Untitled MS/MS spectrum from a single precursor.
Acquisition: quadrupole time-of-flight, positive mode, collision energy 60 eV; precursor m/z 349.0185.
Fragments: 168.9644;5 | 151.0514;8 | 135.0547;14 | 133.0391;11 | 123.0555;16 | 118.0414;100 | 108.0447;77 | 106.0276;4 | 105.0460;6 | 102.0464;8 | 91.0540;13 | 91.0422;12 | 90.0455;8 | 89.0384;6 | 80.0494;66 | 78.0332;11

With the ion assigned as [M+H]+, the free molecule has mass 349.0185 - 1.0073 = 348.0112.
Allowing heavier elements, C15H13BrN2O3 fits at +0.8 ppm (RDBE 10).
MS2 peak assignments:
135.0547 C7H7N2O+, loss of C8H7BrO2
123.0555 C6H7N2O+, loss of C9H7BrO2
118.0414 C8H6O+, loss of C7H8BrN2O2
108.0447 C6H6NO+, loss of C9H8BrNO2
80.0494 C5H6N+, loss of C10H8BrNO3
Hence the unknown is C1(C(=O)NCc2ccc(O)nc2)Cc2cc(Br)ccc2O1, corresponding to C15H13BrN2O3.
